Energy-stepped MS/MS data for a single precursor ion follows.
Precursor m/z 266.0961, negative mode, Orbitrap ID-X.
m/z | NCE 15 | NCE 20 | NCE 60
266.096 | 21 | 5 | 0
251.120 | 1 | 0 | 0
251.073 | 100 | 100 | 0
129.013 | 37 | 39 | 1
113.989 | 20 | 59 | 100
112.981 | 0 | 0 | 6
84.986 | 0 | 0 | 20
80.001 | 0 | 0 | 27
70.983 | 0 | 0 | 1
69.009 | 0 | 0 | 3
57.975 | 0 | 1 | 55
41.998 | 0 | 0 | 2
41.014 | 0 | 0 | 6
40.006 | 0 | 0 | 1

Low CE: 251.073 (C11H13N3O2S-) most intense. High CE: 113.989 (C3H2N2OS-) most intense.
Q: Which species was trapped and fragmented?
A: [M-H]-
Q: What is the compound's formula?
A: C12H17N3O2S
Q: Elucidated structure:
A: COc1cnc(NC(=O)NCC2CC=CCC2)s1
